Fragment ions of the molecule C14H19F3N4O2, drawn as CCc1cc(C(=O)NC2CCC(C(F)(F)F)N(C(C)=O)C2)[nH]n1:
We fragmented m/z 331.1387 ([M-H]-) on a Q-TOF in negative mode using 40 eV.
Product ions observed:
S (30-100%):
95.062 [C5H7N2-] / 138.067 [C6H8N3O-]
M (5-30%):
120.025 / 120.056 [C6H6N3-] / 134.041 / 149.071 [C8H9N2O-] / 162.067 [C8H8N3O-] / 173.053 / 175.051 / 212.082 / 219.125 [C11H15N4O-] / 229.110 [C12H13N4O-] / 232.090 / 271.121 [C14H15N4O2-] / 289.129 [C12H16F3N4O-] / 331.140 [C14H18F3N4O2-]
